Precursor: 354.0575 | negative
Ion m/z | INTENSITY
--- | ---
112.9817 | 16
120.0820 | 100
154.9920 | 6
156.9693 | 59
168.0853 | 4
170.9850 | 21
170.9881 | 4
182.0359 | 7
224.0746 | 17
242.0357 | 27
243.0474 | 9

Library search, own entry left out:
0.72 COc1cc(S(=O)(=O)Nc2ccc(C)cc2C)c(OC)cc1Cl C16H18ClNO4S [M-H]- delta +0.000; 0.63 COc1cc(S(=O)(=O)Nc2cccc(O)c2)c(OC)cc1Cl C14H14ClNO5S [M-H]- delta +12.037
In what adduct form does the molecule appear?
[M-H]-
Based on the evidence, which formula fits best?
C16H18ClNO4S
Fragment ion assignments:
154.9920 C7H4ClO2-, 120.0820 C8H10N-
Give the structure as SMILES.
c1ccc(C)c(C)c1NS(=O)(=O)c1cc(OC)c(Cl)cc1OC
What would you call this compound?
4-chloro-N-(2,3-dimethylphenyl)-2,5-dimethoxybenzene-1-sulfonamide
Instrument:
Bruker timsTOF Pro 2
Energy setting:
60 eV
Collision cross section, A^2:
178.5
